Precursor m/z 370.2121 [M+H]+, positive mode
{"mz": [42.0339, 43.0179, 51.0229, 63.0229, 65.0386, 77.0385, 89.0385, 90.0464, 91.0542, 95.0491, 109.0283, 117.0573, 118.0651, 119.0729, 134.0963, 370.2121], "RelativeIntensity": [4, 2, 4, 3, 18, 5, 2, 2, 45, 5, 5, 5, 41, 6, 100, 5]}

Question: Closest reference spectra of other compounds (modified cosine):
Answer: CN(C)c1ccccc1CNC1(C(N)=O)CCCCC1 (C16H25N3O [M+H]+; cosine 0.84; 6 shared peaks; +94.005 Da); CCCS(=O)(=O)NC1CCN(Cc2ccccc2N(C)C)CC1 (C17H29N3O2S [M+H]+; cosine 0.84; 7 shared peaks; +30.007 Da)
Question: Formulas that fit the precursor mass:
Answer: C17H31F3NO2P (+1.0 ppm), C21H27N3O3 (-1.1 ppm), C12H29FN7O3P (-1.4 ppm), C16H36ClN3S2 (+2.5 ppm); 21 CHNOPSFCl formulas within 5 ppm
Question: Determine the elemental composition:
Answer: C21H27N3O3
Question: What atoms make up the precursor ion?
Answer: C21H28N3O3+
Question: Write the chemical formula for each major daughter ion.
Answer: 134.0963 C9H12N+, 119.0729 C8H9N+, 118.0651 C8H8N+, 117.0573 C8H7N+, 109.0283 C6H5O2+, 91.0542 C7H7+, 77.0385 C6H5+, 65.0386 C5H5+
Question: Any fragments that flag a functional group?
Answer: 91.0542 = benzyl/tropylium; 77.0385 = phenyl
Question: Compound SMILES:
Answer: Cc1occc1C(=O)NC1CCN(C(=O)C(c2ccccc2)N(C)C)CC1
Question: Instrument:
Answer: Orbitrap ID-X, MSn scans merged into one pseudo-MS2
Question: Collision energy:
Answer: NCE 20/30/40/60 merged
